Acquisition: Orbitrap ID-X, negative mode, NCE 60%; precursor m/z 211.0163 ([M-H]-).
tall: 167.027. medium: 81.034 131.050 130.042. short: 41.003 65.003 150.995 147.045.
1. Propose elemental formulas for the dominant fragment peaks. 167.027 C9H8ClO-; 131.050 C9H7O-; 130.042 C9H6O-; 65.003 C4HO-; 41.003 C2HO-
2. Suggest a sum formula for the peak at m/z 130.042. C9H6O-
3. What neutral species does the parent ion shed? CO2 (carbon dioxide) to 167.027
4. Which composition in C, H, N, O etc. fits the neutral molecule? C10H9ClO3
5. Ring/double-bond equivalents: 6
6. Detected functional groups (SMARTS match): carboxylic acid, benzene ring, aryl chloride
7. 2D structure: O=C(O)C1COc2ccc(Cl)cc2C1
